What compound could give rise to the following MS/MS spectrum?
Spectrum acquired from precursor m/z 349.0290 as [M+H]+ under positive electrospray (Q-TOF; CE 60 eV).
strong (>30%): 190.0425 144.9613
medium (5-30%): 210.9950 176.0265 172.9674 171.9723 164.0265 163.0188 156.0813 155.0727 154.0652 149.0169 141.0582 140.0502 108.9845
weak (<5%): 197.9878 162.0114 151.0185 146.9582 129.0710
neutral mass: 348.0215
precursor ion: C12H15Cl2N4O2S+
formula: C12H14Cl2N4O2S
groups: sulfonamide; benzene ring; aryl chloride
smiles: CS(=O)(=O)NC(C)(C)c1cn(-c2cc(Cl)cc(Cl)c2)nn1
